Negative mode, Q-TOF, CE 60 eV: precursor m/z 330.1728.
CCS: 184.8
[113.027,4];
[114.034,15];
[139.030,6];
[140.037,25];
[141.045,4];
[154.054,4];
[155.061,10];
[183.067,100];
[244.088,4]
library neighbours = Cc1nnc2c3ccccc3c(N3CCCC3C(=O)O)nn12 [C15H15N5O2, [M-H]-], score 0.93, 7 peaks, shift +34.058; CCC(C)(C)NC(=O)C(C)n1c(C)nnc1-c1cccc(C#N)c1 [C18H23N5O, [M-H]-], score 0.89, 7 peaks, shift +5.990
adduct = [M-H]-
candidate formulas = C20H21N5 (+1.1 ppm), C17H25N5S (-9.0 ppm), C12H22FN7O3 (+9.8 ppm); 28 CHNOPSFCl formulas within 10 ppm
formula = C20H21N5
fragments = 183.067 C10H7N4-
smiles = CCCC(Nc1nn2c(C)nnc2c2ccccc12)c1ccccc1
